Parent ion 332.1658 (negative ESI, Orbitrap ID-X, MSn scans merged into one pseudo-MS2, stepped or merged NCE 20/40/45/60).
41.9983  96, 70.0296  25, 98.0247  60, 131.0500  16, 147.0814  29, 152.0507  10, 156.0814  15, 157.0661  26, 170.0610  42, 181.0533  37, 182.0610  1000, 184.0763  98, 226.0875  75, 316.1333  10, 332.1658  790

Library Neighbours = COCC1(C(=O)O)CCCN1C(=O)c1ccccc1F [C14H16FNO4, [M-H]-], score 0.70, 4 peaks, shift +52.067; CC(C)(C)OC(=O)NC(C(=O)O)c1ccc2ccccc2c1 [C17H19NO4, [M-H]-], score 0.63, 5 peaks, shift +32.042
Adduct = [M-H]-
Neutral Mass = 333.1729
Formula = C22H23NO2
Precursor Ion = C22H22NO2-
Smiles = CC(O)(CCc1ccccc1)CNC(=O)c1cccc2ccccc12
